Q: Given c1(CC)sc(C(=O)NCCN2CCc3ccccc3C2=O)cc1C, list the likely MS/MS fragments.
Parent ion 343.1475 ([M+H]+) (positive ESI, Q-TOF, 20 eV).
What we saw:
mz,intensity
153.037,98
173.108,34
174.092,61
196.080,10
217.098,100
343.148,31
CCS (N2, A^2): 186.9
